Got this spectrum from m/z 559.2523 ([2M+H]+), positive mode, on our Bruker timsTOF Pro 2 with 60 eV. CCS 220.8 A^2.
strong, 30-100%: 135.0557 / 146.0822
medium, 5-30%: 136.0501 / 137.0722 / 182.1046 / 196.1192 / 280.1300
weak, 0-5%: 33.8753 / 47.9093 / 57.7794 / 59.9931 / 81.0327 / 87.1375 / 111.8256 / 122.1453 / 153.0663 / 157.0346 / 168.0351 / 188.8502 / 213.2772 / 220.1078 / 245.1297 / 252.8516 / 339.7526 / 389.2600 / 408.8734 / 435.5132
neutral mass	279.1219
formula	C13H17N3O4
fragments	280.1300 C13H18N3O4+, 146.0822 C6H12NO3+, 137.0722 C7H9N2O+, 136.0501 C6H6N3O+, 135.0557 C7H7N2O+
smiles	Cc1ncc(C(=O)N2CCOCC2CC(=O)O)c(C)n1
